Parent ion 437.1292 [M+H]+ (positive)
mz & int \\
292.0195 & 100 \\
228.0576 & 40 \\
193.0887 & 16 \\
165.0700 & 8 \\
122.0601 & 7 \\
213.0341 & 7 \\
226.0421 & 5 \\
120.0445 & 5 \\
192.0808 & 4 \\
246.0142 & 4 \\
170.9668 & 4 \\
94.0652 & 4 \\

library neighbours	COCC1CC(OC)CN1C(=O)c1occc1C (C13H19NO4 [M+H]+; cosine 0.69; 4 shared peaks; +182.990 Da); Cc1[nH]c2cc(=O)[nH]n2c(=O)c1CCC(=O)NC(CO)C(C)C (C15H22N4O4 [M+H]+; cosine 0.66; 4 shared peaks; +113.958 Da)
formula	C21H25ClN2O4S
precursor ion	C21H26ClN2O4S+
fragments	292.0195 C14H11ClNO2S+, 246.0142 C13H9ClNS+, 228.0576 C14H11ClN+, 226.0421 C14H9ClN+, 192.0808 C14H10N+, 170.9668 C7H4ClOS+, 165.0700 C13H9+
rdbe	10
smiles	CN1c2ccccc2C(NCCCCCCC(=O)O)c2ccc(Cl)cc2S1(=O)=O
name	Tianeptine
instrument	Orbitrap ID-X, MSn scans merged into one pseudo-MS2
collision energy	stepped or merged NCE 15/20/40/60
